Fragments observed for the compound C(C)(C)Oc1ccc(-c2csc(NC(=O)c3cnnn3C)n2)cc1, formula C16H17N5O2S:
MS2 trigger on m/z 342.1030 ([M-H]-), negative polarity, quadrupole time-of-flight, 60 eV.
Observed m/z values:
intense (above 30% of base peak): 150.0422 | moderate (5-30%): 79.0165	107.0113	118.0288	147.9984	149.0059	189.0123 | faint (below 5%): 174.0020
Ion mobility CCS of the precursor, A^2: 202.5
